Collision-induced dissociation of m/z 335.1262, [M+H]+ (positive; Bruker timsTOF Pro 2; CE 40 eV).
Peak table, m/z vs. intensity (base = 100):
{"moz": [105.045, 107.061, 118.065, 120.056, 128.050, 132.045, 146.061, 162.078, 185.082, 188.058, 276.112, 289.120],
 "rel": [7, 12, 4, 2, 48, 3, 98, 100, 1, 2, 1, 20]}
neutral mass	334.1178
formula	C17H14N6O2
smiles	O=C1CC(C(=O)Nc2nnc(-c3ccccn3)[nH]2)c2ccccc2N1
